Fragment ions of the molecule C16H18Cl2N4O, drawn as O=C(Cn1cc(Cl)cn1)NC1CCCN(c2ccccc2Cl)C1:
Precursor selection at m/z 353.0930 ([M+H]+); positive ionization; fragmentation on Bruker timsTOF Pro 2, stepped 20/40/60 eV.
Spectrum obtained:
       质荷比       相对强度
  353.0941        100
  194.0740         96
  138.0112         21
  166.0425         16
  226.0752         15
  140.0266         10
  152.0268          8
  115.0064          7
  111.0002          7
  130.0657          5
  158.0971          4
  112.0767          3
  159.1048          3
   84.0816          3
  118.0656          3
  144.0813          3
Ion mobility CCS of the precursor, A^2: 179.6
